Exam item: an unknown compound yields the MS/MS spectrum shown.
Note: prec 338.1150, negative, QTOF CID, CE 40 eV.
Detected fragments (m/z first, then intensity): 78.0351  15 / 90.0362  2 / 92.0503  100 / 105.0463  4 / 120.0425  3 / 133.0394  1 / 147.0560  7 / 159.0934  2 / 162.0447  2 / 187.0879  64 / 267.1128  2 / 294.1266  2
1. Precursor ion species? [M-H]-
2. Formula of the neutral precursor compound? C18H17N3O4
3. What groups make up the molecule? carboxylic acid, amide, lactam, benzene ring, pyridine
4. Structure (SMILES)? CC1CC(NC(=O)c2ccc(C(=O)O)nc2)C(=O)N1c1ccccc1
